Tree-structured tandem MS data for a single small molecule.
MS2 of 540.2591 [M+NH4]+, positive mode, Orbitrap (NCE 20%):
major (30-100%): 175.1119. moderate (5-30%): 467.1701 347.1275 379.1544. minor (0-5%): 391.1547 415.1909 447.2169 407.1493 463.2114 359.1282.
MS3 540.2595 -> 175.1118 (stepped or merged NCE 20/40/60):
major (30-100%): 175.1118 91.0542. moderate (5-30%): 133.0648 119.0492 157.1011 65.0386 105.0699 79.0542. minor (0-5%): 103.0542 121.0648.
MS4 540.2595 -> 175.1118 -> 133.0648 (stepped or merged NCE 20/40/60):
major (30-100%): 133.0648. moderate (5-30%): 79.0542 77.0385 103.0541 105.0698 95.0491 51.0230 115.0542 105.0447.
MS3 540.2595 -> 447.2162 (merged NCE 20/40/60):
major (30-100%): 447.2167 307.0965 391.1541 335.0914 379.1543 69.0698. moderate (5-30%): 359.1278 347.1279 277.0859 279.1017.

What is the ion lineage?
C30H38NO8+ -(C18H23NO7)-> C12H15O+ -(C3H6)-> C9H9O+
C30H38NO8+ -(C2H7NO3)-> C28H31O5+
formula: C30H34O8
smiles: CC(C)=CCc1cc(C2=C(OC)C(=O)OC2(Cc2ccc(O)c(CC=C(C)C)c2)C(=O)OC)cc(O)c1O
